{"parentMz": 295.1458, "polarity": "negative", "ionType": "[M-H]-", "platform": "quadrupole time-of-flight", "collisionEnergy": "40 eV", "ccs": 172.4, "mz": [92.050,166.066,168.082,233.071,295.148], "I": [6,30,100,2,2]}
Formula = C18H20N2O2
Smiles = O=C(NCC1CCCO1)c1ccccc1Nc1ccccc1
